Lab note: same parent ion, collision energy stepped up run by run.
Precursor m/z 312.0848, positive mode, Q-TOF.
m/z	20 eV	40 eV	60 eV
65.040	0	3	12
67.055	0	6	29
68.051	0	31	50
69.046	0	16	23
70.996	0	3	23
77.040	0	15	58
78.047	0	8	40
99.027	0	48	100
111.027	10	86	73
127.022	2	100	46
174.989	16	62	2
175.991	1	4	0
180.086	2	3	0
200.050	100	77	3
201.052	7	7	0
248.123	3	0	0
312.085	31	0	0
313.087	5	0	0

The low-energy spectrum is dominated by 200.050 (C7H10N3O2S+), the high-energy spectrum by 99.027 (C5H7S+).
Q: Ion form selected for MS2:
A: [M+H]+
Q: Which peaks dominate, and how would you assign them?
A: 200.050 C7H10N3O2S+, 174.989 C6H7O2S2+, 111.027 C6H7S+, 99.027 C5H7S+, 69.046 C3H5N2+, 68.051 C4H6N+
Q: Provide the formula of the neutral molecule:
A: C13H17N3O2S2
Q: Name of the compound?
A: 1-{1-[(3,5-dimethylthiophen-2-yl)sulfonyl]pyrrolidin-3-yl}-1H-pyrazole
Q: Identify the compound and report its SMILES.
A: Cc1cc(C)c(S(=O)(=O)N2CCC(n3cccn3)C2)s1
